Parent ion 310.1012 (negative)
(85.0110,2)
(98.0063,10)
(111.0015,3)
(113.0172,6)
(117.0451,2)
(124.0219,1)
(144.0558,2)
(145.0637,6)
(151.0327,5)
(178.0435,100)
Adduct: [M-H]-
Neutral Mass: 311.1092
Candidate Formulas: C12H17F4N3S (+1.8 ppm), C17H17N3OS (-2.4 ppm), C19H18ClNO (+2.5 ppm), C13H20ClF2NO3 (-4.8 ppm); 22 CHNOPSFCl formulas within 5 ppm
Formula: C17H17N3OS
Groups: amide, benzene ring, thiophene, pyrazole
Smiles: Cc1sc(-c2ccn[nH]2)cc1NC(=O)CCc1ccccc1
Name: N-[2-METHYL-5-(1H-PYRAZOL-5-YL)THIOPHEN-3-YL]-3-PHENYLPROPANAMIDE
Instrument: Orbitrap ID-X
Collision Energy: NCE 60
